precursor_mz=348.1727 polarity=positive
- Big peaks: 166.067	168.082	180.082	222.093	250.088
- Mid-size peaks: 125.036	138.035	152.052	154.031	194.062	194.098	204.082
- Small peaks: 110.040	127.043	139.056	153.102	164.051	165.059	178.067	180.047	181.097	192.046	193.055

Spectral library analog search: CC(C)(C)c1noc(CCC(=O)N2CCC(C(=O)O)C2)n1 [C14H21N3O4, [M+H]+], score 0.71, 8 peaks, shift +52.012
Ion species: [M+H]+
Candidate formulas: C18H22FN3O3 (+2.6 ppm), C11H25N9S2 (-5.8 ppm), C13H20F3N7O (-7.8 ppm); 52 CHNOPSFCl formulas within 10 ppm
Suggest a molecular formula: C18H22FN3O3
Which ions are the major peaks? 222.093 C12H13FNO2+; 180.082 C10H11FNO+; 168.082 C9H11FNO+
Deduced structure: CC1CN(C(=O)CCc2nc(C(C)(C)C)no2)c2cccc(F)c2O1
Instrument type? Bruker timsTOF Pro 2
Collision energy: 40 eV
CCS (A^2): 186.2
